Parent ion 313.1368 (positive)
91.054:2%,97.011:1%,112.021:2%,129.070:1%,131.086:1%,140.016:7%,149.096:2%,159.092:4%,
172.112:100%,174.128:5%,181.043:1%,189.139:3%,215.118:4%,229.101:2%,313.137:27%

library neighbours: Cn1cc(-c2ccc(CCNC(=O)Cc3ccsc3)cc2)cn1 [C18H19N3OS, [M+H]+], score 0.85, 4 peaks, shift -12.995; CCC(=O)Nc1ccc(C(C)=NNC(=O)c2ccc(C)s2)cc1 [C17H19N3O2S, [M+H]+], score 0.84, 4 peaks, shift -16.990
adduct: [M+H]+
formula: C18H20N2OS
precursor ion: C18H21N2OS+
fragments: 215.118 C13H15N2O+; 174.128 C12H16N+; 172.112 C12H14N+; 159.092 C10H11N2+; 140.016 C6H6NOS+
rdbe: 10
groups: amide, benzene ring, thiophene
smiles: CC(=NNC(=O)Cc1cccs1)c1ccc2c(c1)CCCC2
instrument: Orbitrap ID-X
collision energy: NCE 30
